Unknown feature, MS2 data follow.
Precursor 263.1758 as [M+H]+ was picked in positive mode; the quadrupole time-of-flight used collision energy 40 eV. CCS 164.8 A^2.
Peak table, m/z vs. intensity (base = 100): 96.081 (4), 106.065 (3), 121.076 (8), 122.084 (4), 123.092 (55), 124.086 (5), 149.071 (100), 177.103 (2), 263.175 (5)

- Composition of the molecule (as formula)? C15H22N2O2
- Resolved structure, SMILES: CCC1OCCCC1C(=O)Nc1ccc(C)nc1C
- Best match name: N-(2,6-dimethylpyridin-3-yl)-2-ethyloxane-3-carboxamide
